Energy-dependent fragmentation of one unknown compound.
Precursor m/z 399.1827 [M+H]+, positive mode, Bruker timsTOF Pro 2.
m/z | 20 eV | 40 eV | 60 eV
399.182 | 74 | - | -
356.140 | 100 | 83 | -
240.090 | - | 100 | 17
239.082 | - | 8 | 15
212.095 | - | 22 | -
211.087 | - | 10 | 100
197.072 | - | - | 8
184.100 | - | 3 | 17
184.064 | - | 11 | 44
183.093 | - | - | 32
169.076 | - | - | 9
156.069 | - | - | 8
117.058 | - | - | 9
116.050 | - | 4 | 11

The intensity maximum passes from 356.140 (C22H18N3O2+) at low energy to 211.087 (C13H11N2O+) at high energy.
Give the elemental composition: C24H22N4O2. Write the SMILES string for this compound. CN1CCc2nc(C=Cc3cccc(OCc4cccc(C#N)c4)c3)[nH]c(=O)c2C1.
